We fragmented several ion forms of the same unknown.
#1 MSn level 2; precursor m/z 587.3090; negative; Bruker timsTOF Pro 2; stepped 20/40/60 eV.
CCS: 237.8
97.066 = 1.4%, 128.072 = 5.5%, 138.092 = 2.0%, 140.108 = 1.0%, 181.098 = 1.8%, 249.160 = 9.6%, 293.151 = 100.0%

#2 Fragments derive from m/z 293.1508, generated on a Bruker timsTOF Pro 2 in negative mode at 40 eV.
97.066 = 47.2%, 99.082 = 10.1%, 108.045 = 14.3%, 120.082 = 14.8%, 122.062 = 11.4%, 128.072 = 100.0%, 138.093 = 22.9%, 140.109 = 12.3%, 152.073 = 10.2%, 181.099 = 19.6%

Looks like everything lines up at 294.1581 from 587.3090 as [2M-H]-, 294.1581 from 293.1508 as [M-H]- neutral.
{"formula": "C15H22N2O4", "fragments": "from the [2M-H]- precursor, 293.151 C15H21N2O4-, 249.160 C14H21N2O2-, 128.072 C6H10NO2-", "name": "2-cyclopropyl-2-{2-[(3,5-dimethyl-1,2-oxazol-4-yl)methyl]propanamido}propanoic acid", "smiles": "Cc1noc(C)c1CC(C)C(=O)NC(C)(C(=O)O)C1CC1"}
